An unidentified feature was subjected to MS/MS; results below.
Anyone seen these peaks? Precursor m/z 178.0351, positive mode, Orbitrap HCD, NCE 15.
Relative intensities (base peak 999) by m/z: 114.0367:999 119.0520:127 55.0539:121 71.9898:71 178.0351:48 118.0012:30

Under [M+H]+, neutral M equals 178.0351 - 1.0073 = 177.0278 Da.
Even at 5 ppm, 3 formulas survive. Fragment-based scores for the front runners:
C6H11NOS2 -2.2 ppm, 98%
C5H7NO6 +2.7 ppm, 9%
C6H3N5O2 -4.8 ppm, 0%
Second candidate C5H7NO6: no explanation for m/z 114.0367. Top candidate C6H11NOS2: C5H8NS+.
The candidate C6H11NOS2 wins on explained fragment intensity; error -2.2 ppm, RDBE 2.
Breaking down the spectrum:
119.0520 C5H11OS+, loss of CHNS
114.0367 C5H8NS+, loss of CH4OS
71.9898 C2H2NS+, loss of C4H10OS
55.0539 C4H7+, loss of C2H5NOS2
Assign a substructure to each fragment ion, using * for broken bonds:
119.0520 *CCCC[S+](C)[O-]
114.0367 *CCCCN=C=S
71.9898 *CN=C=S
55.0539 *CCCC*
Class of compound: Organosulfur compounds > Sulfoxides
Verdict: 4-Methylsulfinylbutyl isothiocyanate, formula C6H11NOS2, SMILES C[S+]([O-])CCCCN=C=S.
